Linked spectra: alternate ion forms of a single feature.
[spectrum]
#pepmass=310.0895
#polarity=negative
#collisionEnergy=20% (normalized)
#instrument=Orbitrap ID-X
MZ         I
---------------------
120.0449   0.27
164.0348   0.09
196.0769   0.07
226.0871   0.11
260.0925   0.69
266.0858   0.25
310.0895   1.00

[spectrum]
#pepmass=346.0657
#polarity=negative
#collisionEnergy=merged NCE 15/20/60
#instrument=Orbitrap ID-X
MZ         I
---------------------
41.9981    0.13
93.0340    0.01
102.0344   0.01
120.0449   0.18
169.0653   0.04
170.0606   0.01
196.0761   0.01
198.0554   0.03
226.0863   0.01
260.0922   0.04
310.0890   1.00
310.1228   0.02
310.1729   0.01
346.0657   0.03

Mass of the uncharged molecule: 311.0968 from 310.0895 as [M-H]-, 311.0963 from 346.0657 as [M+Cl]-.
formula	C15H15F2NO4
fragments	from the [M-H]- precursor, 260.0925 C14H14NO4-, 226.0871 C14H12NO2-, 196.0769 C13H10NO-, 164.0348 C8H6NO3-, 120.0449 C7H6NO-
smiles	O=C(O)c1cccc(C(=O)NCC23OCCCC2C3(F)F)c1
